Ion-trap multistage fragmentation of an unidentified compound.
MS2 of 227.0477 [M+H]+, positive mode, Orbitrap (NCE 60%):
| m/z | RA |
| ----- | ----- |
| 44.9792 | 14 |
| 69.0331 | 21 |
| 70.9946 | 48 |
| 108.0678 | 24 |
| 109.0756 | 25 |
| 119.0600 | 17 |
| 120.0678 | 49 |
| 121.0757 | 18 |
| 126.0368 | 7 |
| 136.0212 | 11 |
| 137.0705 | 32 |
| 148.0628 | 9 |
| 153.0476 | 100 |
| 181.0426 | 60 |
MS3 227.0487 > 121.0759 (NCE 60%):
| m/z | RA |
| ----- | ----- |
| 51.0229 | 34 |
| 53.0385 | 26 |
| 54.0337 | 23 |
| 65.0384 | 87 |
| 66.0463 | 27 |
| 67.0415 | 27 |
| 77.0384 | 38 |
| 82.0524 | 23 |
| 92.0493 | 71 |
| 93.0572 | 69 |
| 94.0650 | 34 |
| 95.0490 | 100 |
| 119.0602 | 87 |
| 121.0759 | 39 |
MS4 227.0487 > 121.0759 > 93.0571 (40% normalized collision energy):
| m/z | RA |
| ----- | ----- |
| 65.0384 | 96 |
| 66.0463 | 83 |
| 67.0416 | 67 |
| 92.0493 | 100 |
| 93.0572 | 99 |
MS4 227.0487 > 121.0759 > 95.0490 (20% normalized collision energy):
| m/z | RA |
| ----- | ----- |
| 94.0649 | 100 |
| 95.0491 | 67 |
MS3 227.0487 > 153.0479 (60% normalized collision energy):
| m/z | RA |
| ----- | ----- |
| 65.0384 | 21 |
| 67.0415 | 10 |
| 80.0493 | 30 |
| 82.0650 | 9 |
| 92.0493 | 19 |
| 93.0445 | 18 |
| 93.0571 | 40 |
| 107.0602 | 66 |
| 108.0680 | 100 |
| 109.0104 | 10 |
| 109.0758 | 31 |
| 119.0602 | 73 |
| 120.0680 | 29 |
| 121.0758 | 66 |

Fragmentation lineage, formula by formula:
C9H11N2O3S+ -(C2H2O3)-> C7H9N2S+
- Composition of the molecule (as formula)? C9H10N2O3S
- Can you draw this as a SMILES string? C1CCN(c2nc(CC(=O)O)cs2)C1=O
